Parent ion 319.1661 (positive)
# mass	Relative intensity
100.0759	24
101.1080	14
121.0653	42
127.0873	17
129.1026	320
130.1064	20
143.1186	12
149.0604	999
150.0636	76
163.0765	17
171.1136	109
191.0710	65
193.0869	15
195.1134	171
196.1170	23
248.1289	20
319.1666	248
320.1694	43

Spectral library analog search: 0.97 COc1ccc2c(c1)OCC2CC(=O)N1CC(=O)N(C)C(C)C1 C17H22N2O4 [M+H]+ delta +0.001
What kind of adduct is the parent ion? [M+H]+
Determine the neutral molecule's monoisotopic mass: 318.1580
Formulas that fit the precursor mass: C20H21F3 (-2.2 ppm), C17H22N2O4 (+2.7 ppm), C17H25ClF2O (+8.2 ppm), C8H21F3N8S (+8.3 ppm); 34 CHNOPSFCl formulas within 10 ppm
Anyone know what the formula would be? C17H22N2O4
Exercise: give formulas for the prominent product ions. 195.1134 C10H15N2O2+; 191.0710 C11H11O3+; 171.1136 C8H15N2O2+; 149.0604 C9H9O2+; 129.1026 C6H13N2O+
Please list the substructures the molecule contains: amide; lactam; methoxy; benzene ring; piperazine
SMILES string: COc1ccc2c(c1)OCC2CC(=O)N1CCN(C)C(=O)C1C
Instrument: Bruker timsTOF Pro 2
Energy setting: 20 eV
CCS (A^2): 172.1
